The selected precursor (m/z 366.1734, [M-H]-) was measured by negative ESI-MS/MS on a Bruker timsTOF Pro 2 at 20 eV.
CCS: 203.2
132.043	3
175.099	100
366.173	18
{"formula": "C20H22FN5O", "fragments": "175.099 C9H11N4-", "groups": "urea, benzene ring, pyridine, pyrazole, aryl fluoride", "smiles": "N(C(=O)Nc1cnc2c(cnn2C(C)C)c1)C1CC(c2ccc(F)cc2)C1"}
